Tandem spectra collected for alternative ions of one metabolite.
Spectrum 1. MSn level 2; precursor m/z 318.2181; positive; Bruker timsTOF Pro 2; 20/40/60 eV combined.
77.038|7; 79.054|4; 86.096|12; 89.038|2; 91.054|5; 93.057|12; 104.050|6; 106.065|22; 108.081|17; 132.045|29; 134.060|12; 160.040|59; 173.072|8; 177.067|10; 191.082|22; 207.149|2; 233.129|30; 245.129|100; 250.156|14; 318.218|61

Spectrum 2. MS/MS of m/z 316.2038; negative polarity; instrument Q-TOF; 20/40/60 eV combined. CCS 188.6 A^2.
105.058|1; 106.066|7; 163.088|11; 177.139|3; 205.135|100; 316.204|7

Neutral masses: 317.2108 from 318.2181 as [M+H]+; 317.2111 from 316.2038 as [M-H]-.
Formula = C18H27N3O2
Fragments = from the [M-H]- precursor, 205.135 C12H17N2O-; 177.139 C11H17N2-; 163.088 C9H11N2O-; 106.066 C7H8N-
Smiles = CN(C(=O)c1cc(NC(=O)NC2CCCC2)ccc1C)C(C)C
Name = 5-[(cyclopentylcarbamoyl)amino]-N,2-dimethyl-N-(propan-2-yl)benzamide
